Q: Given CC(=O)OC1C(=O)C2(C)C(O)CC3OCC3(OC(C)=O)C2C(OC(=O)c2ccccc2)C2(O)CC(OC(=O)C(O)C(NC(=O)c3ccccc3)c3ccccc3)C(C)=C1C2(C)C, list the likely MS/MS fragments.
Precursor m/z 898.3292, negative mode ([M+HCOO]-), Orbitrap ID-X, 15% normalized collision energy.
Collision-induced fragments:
121.029	999	C7H5O2-
284.092	533	C16H14NO4-
525.212	514	C29H33O9-
326.102	429
331.154	414
266.081	238	C16H12NO3-
238.087	179	C15H12NO2-
373.164	168
403.175	117
343.154	105
700.273	82	C39H42NO11-
465.190	69
